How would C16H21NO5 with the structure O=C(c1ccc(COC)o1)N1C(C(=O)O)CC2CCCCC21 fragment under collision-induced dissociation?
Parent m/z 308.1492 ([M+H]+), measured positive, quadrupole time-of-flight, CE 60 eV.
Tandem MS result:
dominant (over 30%): m/z 111.0448, 139.0396
intermediate (5 to 30%): m/z 79.0187, 79.0551, 81.0347, 81.0708, 83.0503, 95.0135, 97.0290, 108.0215, 124.1130
minor (up to 5%): m/z 80.0268
Ion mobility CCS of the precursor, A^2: 169.6
